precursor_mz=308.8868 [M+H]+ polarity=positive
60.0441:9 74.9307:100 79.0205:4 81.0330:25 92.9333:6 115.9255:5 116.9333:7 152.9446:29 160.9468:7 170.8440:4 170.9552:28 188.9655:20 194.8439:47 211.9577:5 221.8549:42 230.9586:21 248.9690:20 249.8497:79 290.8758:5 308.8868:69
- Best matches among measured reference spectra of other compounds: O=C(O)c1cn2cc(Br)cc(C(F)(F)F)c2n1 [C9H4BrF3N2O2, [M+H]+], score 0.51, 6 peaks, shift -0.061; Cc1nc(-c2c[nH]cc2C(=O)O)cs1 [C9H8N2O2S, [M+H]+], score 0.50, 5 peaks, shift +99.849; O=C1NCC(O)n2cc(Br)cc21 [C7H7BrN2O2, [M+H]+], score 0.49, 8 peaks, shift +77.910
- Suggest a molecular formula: C7H6Br2N2O2
- Which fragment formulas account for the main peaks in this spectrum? 249.8497 C5H2Br2NO+, 221.8549 C4H2Br2N+, 188.9655 C5H6BrN2O+, 170.9552 C5H4BrN2+, 60.0441 C2H6NO+
- Assigned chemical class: Organic acids and derivatives / Carboxylic acids and derivatives
- From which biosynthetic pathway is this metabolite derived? Alkaloids / Histidine alkaloids / Imidazole alkaloids
- Functional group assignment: lactam, alcohol, aryl bromide
- 2D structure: O=C1NCC(O)n2c1cc(Br)c2Br
- Proposed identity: 6,7-dibromo-4-hydroxy-1H,2H,3H,4H-pyrrolo[1,2-a]pyrazin-1-one
- Occurs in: Agelas dendromorpha, Agelas cervicornis
- Instrument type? Orbitrap ID-X, MSn scans merged into one pseudo-MS2
- CE: stepped or merged NCE 20/40/45/60
